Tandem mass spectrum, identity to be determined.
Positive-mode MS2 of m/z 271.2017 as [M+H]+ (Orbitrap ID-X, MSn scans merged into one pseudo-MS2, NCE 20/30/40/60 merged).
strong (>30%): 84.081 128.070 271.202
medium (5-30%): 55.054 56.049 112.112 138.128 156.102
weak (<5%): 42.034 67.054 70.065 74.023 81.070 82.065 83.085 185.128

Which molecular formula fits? C14H26N2O3. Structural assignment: CCOC(=O)N1CCC(NCC2CCCC2O)CC1.
